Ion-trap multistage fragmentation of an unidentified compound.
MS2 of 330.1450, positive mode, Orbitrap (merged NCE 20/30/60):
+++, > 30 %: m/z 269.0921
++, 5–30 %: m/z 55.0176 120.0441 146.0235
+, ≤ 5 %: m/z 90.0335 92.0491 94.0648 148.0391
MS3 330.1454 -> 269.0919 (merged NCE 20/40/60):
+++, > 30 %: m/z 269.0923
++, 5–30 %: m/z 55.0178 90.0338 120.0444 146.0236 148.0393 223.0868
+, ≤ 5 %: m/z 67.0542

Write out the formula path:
C17H20N3O4+ -(C2H7NO)-> C15H13N2O3+
Ionized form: [M+H]+. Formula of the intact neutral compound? C17H19N3O4. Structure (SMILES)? CON(C)C(=O)c1ccccc1NC(=O)c1noc2c1CCCC2.
